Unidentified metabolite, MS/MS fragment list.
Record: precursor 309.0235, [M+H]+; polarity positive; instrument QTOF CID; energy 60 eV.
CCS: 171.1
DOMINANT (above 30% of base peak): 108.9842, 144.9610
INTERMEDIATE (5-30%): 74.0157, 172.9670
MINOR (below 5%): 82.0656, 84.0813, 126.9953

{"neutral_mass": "308.0153", "formula": "C11H14Cl2N2O2S", "smiles": "NCC1CCCN1S(=O)(=O)c1cc(Cl)cc(Cl)c1"}
